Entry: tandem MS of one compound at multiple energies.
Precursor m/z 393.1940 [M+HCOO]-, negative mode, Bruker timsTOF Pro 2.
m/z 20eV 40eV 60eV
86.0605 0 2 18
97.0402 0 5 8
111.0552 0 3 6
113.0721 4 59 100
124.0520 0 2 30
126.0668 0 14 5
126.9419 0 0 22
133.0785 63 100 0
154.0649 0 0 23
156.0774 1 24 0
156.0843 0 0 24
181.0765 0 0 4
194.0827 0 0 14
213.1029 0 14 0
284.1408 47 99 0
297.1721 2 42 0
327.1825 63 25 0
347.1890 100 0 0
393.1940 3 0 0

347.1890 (C18H24FN4O2-) dominates at low energy and 113.0721 (C5H9N2O-) at high energy.
- Provide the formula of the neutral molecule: C18H25FN4O2
- SMILES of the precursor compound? Cc1ccc2c(CCNC(=O)NC(C)C(=O)NCCF)cn(C)c2c1
- What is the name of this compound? 2-({[2-(1,6-dimethyl-1H-indol-3-yl)ethyl]carbamoyl}amino)-N-(2-fluoroethyl)propanamide
